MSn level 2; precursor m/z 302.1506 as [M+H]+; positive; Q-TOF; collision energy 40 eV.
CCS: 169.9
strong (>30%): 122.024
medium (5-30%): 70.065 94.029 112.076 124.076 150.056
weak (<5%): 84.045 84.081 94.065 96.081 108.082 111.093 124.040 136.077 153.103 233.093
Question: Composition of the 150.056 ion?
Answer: C8H8NO2+
Question: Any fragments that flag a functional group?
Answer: 70.065 = pyrrolinium (proline/pyrrolidine immonium)
Question: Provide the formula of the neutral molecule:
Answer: C16H19N3O3
Question: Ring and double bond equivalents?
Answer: 9
Question: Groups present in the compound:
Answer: amide, pyridine, pyrrolidine
Question: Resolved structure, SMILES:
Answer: CCOc1ccc(C(=O)N2CCCC2c2cc(C)no2)cn1
